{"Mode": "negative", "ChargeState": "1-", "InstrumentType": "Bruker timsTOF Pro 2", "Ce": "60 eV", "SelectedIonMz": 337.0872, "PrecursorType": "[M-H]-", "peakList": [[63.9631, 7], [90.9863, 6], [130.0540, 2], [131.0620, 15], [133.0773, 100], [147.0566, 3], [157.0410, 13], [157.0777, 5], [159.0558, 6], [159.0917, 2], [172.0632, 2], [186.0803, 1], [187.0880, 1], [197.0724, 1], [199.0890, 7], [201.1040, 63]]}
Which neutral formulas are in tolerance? C15H18N2O5S (+2.5 ppm), C13H15FN6O2S (-4.9 ppm), C15H21ClF2O2S (+7.7 ppm); 94 CHNOPSFCl formulas within 10 ppm. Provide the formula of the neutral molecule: C15H18N2O5S. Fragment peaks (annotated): 201.1040 C12H13N2O-; 133.0773 C8H9N2-; 131.0620 C8H7N2-. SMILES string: Cc1ccc(NC(=O)C2CC2C(=O)O)cc1N1CCCS1(=O)=O. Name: 2-{[3-(1,1-dioxo-1lambda6,2-thiazolidin-2-yl)-4-methylphenyl]carbamoyl}cyclopropane-1-carboxylic acid.
